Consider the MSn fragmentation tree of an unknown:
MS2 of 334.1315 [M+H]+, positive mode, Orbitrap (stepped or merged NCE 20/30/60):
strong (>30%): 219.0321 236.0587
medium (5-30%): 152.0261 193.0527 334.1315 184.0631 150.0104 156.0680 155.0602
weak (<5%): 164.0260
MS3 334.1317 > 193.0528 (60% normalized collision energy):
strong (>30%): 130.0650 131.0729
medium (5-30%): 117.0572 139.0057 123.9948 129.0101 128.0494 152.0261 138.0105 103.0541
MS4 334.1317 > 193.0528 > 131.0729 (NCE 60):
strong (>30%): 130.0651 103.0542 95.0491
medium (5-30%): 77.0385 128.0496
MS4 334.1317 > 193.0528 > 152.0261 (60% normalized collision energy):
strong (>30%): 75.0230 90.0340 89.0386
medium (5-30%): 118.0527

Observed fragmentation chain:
C17H21ClN3O2+ -(C7H11NO2)-> C10H10ClN2+ -(C2H3N)-> C8H7ClN+
From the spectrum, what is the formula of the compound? C17H20ClN3O2
Top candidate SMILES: Cc1c(C(=O)NC2(C)CCOCC2)cnn1-c1ccccc1Cl
